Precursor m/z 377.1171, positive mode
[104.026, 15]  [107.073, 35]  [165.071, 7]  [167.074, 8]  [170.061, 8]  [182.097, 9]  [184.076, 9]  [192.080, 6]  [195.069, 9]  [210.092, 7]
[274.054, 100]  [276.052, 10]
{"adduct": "[M+H]+", "neutral_mass": "376.1093", "candidate_formulas": "C13H23F2O8P (-0.1 ppm), C18H20N2O5S (+1.4 ppm), C16H17ClF4N4 (+5.4 ppm), C18H23ClF2O2S (+6.1 ppm); 135 CHNOPSFCl formulas within 10 ppm", "formula": "C18H20N2O5S", "precursor_ion": "C18H21N2O5S+", "fragments": "274.054 C14H12NO3S+; 107.073 C7H9N+; 104.026 C7H4O+", "rdbe": "10", "groups": "carboxylic acid; amide; aniline nitrogen; sulfonamide; benzene ring", "smiles": "Cc1cccc(NS(=O)(=O)c2cccc(C(=O)NCC(C)C(=O)O)c2)c1", "instrument": "Bruker timsTOF Pro 2", "collision_energy": "40 eV", "ccs": "185.0"}
